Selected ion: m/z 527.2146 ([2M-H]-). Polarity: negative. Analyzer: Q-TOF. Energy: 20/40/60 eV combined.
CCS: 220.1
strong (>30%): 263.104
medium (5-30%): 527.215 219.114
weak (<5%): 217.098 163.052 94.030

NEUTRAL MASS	264.1110
FORMULA	C13H16N2O4
SMILES	CC1CC(C(=O)O)CCN1C(=O)c1cncc(O)c1
NAME	rac-(2R,4R)-1-(5-hydroxypyridine-3-carbonyl)-2-methylpiperidine-4-carboxylic acid
